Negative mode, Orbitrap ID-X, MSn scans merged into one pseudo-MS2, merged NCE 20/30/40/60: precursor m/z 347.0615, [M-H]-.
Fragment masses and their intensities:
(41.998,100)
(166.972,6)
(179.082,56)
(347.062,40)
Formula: C17H17ClN2O2S. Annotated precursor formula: C17H16ClN2O2S-. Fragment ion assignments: 179.082 C9H11N2O2-; 166.972 C8H4ClS-; 41.998 CNO-. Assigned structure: CC1(C)CC(=O)CC(=NNC(=O)c2sc3ccccc3c2Cl)C1.
